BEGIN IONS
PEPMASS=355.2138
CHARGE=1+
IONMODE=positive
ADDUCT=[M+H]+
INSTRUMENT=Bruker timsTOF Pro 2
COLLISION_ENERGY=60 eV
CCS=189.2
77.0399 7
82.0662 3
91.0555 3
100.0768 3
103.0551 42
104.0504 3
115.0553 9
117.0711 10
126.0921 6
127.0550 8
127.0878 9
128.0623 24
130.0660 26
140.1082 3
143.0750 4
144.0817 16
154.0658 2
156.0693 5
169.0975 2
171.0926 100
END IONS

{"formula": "C20H26N4O2", "groups": "amide, tertiary amine, benzene ring, morpholine, pyrrolidine, pyrazole", "smiles": "Cc1nn(CC(=O)N2CCC(N3CCOCC3)C2)cc1-c1ccccc1"}
